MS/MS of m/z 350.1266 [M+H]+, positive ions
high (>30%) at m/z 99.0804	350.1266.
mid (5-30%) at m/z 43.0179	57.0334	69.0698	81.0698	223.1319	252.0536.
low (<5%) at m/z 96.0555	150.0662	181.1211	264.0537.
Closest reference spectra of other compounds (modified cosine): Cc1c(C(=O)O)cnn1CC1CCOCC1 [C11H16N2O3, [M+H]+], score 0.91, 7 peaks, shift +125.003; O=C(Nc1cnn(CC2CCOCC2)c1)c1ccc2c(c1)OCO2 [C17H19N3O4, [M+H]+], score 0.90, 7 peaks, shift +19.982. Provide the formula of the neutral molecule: C17H20ClN3O3. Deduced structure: O=C(COc1ccc(Cl)cc1)Nc1cnn(CC2CCOCC2)c1. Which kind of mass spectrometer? Orbitrap ID-X. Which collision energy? NCE 30.
